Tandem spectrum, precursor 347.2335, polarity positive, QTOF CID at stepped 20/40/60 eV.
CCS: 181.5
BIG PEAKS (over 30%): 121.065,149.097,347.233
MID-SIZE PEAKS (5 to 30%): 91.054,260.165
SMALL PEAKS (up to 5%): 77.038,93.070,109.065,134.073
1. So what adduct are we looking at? [M+H]+
2. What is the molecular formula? C20H30N2O3
3. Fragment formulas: 149.097 C10H13O+; 121.065 C8H9O+; 91.054 C7H7+
4. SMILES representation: COc1ccc(C(C)CN2CCC(C(=O)N3CCOCC3)CC2)cc1
5. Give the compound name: 4-{1-[2-(4-methoxyphenyl)propyl]piperidine-4-carbonyl}morpholine
